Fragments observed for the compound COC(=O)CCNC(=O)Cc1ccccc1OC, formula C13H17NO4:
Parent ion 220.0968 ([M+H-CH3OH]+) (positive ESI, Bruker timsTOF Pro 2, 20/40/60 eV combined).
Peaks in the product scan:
**Strong [30-100%]** 91.055 / 121.065
**Medium [5-30%]** 150.092
**Weak [0-5%]** 72.047 / 93.070 / 149.059 / 220.098
